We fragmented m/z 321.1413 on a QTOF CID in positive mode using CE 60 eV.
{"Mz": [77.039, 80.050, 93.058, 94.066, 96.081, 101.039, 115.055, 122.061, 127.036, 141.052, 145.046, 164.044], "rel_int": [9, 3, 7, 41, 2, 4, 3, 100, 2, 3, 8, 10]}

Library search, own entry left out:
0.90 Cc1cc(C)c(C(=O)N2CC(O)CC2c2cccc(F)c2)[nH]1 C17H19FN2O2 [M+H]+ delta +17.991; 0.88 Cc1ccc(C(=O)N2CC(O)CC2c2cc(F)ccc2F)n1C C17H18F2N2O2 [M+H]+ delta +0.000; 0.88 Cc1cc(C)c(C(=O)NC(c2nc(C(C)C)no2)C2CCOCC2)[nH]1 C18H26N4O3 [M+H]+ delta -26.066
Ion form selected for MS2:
[M+H]+
Possible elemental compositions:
C17H18F2N2O2 (+1.2 ppm), C14H19F3N2O3 (-2.4 ppm), C17H21FN2OS (-5.7 ppm), C9H23ClF2N6S (-6.6 ppm), C14H22F2N2O2S (-9.3 ppm); 46 CHNOPSFCl formulas within 10 ppm
What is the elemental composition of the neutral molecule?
C17H18F2N2O2
SMILES:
Cc1cc(C)c(C(=O)N2CC(O)CC2c2ccc(F)c(F)c2)[nH]1
